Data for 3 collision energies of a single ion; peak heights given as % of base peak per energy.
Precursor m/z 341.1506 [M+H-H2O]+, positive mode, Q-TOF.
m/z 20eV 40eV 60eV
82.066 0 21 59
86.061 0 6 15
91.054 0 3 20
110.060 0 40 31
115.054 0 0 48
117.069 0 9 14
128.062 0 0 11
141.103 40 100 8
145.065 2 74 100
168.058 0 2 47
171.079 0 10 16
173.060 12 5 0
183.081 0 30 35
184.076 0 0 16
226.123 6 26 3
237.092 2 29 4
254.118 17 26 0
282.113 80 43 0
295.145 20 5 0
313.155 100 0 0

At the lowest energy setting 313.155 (C18H21N2O3+) is the base peak; at the highest, 145.065 (C10H9O+) is.
FRAGMENTS	313.155 C18H21N2O3+; 295.145 C18H19N2O2+; 282.113 C17H16NO3+; 254.118 C16H16NO2+; 237.092 C16H13O2+; 226.123 C15H16NO+; 184.076 C12H10NO+; 173.060 C11H9O2+
FORMULA	C19H22N2O5
SMILES	CNC(=O)C1CCC(C(=O)O)N(C(=O)Cc2coc3cc(C)ccc23)C1
